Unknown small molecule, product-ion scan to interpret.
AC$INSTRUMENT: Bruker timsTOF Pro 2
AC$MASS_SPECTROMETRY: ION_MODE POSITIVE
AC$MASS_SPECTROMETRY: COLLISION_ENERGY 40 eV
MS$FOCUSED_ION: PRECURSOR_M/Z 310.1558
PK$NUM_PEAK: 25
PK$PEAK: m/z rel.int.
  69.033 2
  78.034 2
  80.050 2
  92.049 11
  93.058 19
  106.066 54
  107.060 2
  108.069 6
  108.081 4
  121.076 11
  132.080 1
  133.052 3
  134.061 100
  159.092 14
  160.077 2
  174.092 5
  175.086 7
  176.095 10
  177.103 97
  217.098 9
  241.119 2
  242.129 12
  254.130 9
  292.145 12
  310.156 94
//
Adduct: [M+H]+
Neutral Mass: 309.1477
Precursor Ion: C18H20N3O2+
Fragments: 177.103 C10H13N2O+; 134.061 C8H8NO+; 106.066 C7H8N+
Formula: C18H19N3O2
Rdbe: 11
Groups: amide; lactam; benzene ring; pyridine
Smiles: O=C(CCc1cccnc1)Nc1ccc(N2CCCC2=O)cc1
